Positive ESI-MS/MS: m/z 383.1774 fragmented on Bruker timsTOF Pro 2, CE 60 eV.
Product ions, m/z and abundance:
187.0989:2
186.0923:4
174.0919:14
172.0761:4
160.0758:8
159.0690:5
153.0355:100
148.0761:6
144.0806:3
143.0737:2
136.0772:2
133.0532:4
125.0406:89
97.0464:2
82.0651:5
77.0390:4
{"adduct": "[M+H]+", "formula": "C22H23FN2O3", "diagnostic_ions": "77.0390 = phenyl", "groups": "carboxylic acid, methoxy, tertiary amine, benzene ring, indole, piperidine, aryl fluoride", "smiles": "COc1ccc2[nH]cc(C3CCN(Cc4ccc(C(=O)O)cc4F)CC3)c2c1"}
